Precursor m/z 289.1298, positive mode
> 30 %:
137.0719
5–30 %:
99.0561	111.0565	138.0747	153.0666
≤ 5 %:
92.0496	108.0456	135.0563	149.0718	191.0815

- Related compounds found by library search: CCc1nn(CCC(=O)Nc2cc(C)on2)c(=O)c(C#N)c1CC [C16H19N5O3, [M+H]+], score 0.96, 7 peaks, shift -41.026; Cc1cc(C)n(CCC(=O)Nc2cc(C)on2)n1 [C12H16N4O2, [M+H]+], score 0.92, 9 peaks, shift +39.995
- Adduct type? [M+H]+
- If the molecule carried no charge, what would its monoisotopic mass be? 288.1222
- Formula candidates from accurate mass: C14H16N4O3 (+1.0 ppm), C8H22Cl2N6O (-2.4 ppm), C14H24O2S2 (+2.6 ppm), C11H23ClF2N2S (-4.6 ppm), C12H21N2O4P (-4.8 ppm); 29 CHNOPSFCl formulas within 10 ppm
- Formula: C14H16N4O3
- Determine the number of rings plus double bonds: 9
- Assigned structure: Cc1cc(NC(=O)CCn2nc3c(cc2=O)CCC3)no1
- MS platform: Bruker timsTOF Pro 2
- CE: 40 eV
- Collision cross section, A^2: 165.3
